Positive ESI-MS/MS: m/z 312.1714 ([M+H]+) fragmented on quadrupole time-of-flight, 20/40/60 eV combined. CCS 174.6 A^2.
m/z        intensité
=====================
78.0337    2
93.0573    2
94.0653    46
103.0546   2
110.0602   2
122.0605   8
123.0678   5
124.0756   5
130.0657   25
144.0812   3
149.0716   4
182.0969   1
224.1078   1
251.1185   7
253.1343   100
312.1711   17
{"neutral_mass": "311.1634", "precursor_ion": "C18H22N3O2+", "fragments": "253.1343 C16H17N2O+; 130.0657 C9H8N+; 94.0653 C6H8N+", "formula": "C18H21N3O2", "rdbe": "10", "groups": "amide; tertiary amine; benzene ring; pyridine", "smiles": "CNC(=O)C1Cc2ccccc2CN1Cc1ccn(C)c(=O)c1"}
